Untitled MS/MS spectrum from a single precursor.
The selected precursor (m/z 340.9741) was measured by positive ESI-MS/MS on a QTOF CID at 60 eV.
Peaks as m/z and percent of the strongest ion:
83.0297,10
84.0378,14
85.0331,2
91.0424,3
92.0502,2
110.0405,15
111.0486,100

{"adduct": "[M+H]+", "neutral_mass": "339.9659", "formula": "C13H7BrF2N2O2", "groups": "benzene ring, pyridine, aryl fluoride, aryl bromide", "smiles": "c1(=O)oc2cc(F)c(Br)cc2n1Cc1cncc(F)c1"}
